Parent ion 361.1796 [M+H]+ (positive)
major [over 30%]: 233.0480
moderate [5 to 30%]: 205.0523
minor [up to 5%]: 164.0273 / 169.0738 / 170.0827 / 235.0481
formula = C19H25ClN4O
fragments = 233.0480 C12H10ClN2O+, 205.0523 C11H10ClN2+
smiles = CNCC1CCCN(C(=O)c2ccc(-n3nc(C)c(Cl)c3C)cc2)C1
instrument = Bruker timsTOF Pro 2
collision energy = 40 eV
ccs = 198.0
